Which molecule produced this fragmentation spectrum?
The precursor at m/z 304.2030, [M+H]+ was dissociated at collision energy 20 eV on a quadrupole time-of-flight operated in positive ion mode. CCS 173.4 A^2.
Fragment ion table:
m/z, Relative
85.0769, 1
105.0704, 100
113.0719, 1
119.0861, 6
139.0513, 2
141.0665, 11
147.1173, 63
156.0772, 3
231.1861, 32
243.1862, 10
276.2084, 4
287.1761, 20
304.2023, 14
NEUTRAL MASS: 303.1947
PRECURSOR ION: C17H26N3O2+
FRAGMENTS: 287.1761 C17H23N2O2+; 276.2084 C16H26N3O+; 243.1862 C16H23N2+; 231.1861 C15H23N2+; 147.1173 C11H15+; 141.0665 C6H9N2O2+; 119.0861 C9H11+; 105.0704 C8H9+
NEUTRAL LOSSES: H3N (ammonia) to 287.1761, CO (carbon monoxide) to 276.2084
FORMULA: C17H25N3O2
RDBE: 7
GROUPS: amide; lactam; tertiary amine; benzene ring; piperazine
SMILES: C1(=O)CN(Cc2ccccc2CC(C)C)CCN1CC(N)=O
